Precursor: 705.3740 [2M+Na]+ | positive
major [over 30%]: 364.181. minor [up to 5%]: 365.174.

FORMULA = C17H25F2N3O2
PRECURSOR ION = C34H50F4N6NaO4+
RDBE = 6
INSTRUMENT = Bruker timsTOF Pro 2
COLLISION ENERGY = 20 eV
CCS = 260.1
